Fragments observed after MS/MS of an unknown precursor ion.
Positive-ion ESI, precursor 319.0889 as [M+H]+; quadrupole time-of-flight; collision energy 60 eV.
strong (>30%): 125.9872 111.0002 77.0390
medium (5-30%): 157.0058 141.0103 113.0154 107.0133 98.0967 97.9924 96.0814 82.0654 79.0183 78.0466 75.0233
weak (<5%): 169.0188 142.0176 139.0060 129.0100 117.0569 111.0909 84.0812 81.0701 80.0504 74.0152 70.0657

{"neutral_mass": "318.0805", "precursor_ion": "C13H20ClN2O3S+", "fragments": "125.9872 C6H3ClO+; 111.0002 C6H4Cl+; 77.0390 C6H5+", "diagnostic_ions": "77.0390 = phenyl", "formula": "C13H19ClN2O3S", "rdbe": "5", "groups": "methoxy, secondary amine, sulfonamide, benzene ring, piperidine, aryl chloride", "smiles": "COc1ccc(S(=O)(=O)NCC2CCCNC2)cc1Cl"}
